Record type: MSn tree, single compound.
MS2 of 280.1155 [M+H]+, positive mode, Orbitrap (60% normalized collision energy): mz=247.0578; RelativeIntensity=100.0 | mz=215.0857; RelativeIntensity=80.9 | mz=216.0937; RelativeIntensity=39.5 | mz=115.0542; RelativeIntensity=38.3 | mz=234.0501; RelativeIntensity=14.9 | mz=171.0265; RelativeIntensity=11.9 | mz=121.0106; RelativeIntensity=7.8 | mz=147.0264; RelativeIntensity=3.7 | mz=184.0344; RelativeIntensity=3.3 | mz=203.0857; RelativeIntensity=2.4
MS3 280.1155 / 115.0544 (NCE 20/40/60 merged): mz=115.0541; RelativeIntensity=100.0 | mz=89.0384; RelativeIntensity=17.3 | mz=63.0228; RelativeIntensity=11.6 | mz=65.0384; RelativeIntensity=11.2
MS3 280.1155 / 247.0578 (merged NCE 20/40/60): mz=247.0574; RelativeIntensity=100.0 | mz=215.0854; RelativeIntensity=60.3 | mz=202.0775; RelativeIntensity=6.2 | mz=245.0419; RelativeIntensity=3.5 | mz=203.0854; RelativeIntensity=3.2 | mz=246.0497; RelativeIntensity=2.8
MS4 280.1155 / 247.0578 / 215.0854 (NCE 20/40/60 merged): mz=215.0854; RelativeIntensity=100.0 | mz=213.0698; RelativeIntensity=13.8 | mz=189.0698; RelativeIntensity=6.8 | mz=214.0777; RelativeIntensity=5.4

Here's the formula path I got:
C18H18NS+, minus CH7N gives C17H11S+, minus S gives C17H11+
Q: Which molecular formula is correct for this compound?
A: C18H17NS
Q: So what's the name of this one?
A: IFN alpha-IFNAR-IN-1
Q: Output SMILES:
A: c1cc(Sc2ccccc2CNC)c2ccccc2c1
